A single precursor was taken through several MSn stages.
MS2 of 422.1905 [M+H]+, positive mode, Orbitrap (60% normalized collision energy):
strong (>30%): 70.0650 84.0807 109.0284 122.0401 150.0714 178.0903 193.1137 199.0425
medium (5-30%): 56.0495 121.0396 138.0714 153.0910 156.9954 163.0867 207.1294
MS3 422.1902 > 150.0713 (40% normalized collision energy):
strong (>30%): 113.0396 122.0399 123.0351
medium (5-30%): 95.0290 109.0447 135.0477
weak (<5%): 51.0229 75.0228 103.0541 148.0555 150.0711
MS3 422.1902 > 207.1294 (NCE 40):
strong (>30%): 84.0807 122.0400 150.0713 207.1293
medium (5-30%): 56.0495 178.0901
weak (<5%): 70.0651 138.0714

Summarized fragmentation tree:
C21H29FN3O3S+ -(C12H20N2O3S)-> C9H9FN+
C21H29FN3O3S+ -(C9H13NO3S)-> C12H16FN2+
Proposed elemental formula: C21H28FN3O3S. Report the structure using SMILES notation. CCCOc1ccc(S(=O)(=O)NCCN2CCN(c3ccc(F)cc3)CC2)cc1.
